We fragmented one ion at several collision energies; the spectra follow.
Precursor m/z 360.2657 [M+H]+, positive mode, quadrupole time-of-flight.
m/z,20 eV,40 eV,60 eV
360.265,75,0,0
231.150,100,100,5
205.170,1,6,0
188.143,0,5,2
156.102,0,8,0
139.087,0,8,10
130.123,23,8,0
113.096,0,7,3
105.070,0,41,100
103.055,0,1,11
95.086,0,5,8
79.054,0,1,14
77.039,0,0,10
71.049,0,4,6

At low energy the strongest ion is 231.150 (C14H19N2O+), but at high energy 105.070 (C8H9+) outgrows it.
Can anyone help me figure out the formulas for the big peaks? 231.150 C14H19N2O+; 139.087 C7H11N2O+; 130.123 C7H16NO+; 105.070 C8H9+; 103.055 C8H7+; 79.054 C6H7+. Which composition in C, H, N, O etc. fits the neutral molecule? C21H33N3O2. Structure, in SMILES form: CCC1(CO)CCCN1C(=O)NCC1CCN(CCc2ccccc2)C1.
